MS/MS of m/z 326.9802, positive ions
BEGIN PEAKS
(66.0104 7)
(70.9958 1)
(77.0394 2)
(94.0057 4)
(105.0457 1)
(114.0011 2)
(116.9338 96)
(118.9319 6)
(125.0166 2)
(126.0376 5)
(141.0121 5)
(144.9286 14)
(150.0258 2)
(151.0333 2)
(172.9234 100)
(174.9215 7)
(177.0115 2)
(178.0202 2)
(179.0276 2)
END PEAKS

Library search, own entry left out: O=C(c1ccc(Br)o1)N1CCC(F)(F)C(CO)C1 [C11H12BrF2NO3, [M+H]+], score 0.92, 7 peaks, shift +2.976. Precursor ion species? [M+H]+. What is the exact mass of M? 325.9725. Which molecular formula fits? C12H11BrN2O2S. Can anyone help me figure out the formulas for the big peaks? 172.9234 C5H2BrO2+, 144.9286 C4H2BrO+, 116.9338 C3H2Br+. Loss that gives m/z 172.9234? C7H10N2S. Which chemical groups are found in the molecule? amide; furan; thiazole; aryl bromide. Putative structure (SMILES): Cc1csc(N(C(=O)c2ccc(Br)o2)C2CC2)n1. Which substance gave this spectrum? 5-bromo-N-cyclopropyl-N-(4-methyl-1,3-thiazol-2-yl)furan-2-carboxamide. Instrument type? Bruker timsTOF Pro 2. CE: 60 eV. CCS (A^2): 159.8.
